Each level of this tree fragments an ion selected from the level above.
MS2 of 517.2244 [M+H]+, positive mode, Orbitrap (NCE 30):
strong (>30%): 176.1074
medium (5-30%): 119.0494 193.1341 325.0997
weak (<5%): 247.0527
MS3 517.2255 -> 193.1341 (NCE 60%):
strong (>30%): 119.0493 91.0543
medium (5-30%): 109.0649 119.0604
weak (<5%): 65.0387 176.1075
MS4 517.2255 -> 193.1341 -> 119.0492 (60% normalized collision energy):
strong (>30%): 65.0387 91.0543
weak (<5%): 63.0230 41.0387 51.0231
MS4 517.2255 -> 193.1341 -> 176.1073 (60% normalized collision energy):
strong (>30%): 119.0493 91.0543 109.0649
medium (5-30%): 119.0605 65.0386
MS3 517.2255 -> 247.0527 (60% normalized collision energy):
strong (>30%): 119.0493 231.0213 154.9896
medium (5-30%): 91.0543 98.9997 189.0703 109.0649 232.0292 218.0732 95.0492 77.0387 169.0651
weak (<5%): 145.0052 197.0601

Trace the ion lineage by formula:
C31H34ClN2O3+ -(C20H17ClO2)-> C11H17N2O+ -(C3H10N2)-> C8H7O+
C31H34ClN2O3+ -(C20H17ClO2)-> C11H17N2O+ -(H3N)-> C11H14NO+
C31H34ClN2O3+ -(C17H22N2O)-> C14H12ClO2+
Question: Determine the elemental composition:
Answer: C31H33ClN2O3
Question: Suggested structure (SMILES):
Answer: c1cccc(Cc2c(C(C(C)C)N(CCCN)C(=O)c3ccc(C)cc3)oc3cc(Cl)ccc3c2=O)c1
